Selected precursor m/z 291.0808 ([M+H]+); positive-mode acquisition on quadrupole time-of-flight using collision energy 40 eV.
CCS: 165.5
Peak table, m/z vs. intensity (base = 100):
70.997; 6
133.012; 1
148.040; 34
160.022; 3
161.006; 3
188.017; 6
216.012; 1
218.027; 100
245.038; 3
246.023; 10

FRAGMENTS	246.023 C12H8NO3S+; 218.027 C11H8NO2S+; 188.017 C10H6NOS+
FORMULA	C14H14N2O3S
GROUPS	amide; benzene ring; thiazole
SMILES	CCNC(=O)Cc1csc(-c2ccc3c(c2)OCO3)n1
NAME	2-[2-(1,3-dioxaindan-5-yl)-1,3-thiazol-4-yl]-N-ethylacetamide
